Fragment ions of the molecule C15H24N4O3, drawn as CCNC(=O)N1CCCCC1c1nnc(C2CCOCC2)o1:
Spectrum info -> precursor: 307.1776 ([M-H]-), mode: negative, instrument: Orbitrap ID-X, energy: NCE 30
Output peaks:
41.9981:1000 CNO-
128.0712:631
307.1775:427 C15H23N4O3-
209.1292:324 C11H17N2O2-
98.0606:90 C5H8NO-
107.0609:81 C6H7N2-
